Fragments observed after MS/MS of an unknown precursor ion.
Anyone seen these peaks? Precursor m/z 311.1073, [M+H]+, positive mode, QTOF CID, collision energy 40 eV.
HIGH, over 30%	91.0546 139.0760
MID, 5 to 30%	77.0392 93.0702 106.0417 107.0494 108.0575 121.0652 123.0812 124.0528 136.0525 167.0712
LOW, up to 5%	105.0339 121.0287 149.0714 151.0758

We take [M+H]+, so the intact neutral weighs 311.1073 - 1.0073 = 310.1000 Da.
Formula: C14H18N2O4S, +4.2 ppm, RDBE 7 (one of 57 candidates at 10 ppm).
Formulas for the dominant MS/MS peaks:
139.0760 C8H11O2+, loss of C6H8N2O2S
123.0812 C8H11O+, loss of C6H8N2O3S
121.0652 C8H9O+, loss of C6H10N2O3S
108.0575 C7H8O+, loss of C7H11N2O3S
106.0417 C7H6O+, loss of C7H13N2O3S
91.0546 C7H7+, loss of C7H12N2O4S
77.0392 C6H5+, loss of C8H14N2O4S; phenyl
Answer: C14H18N2O4S, c1c(OC)c(C)cc(OC)c1S(=O)(=O)n1nc(C)cc1C
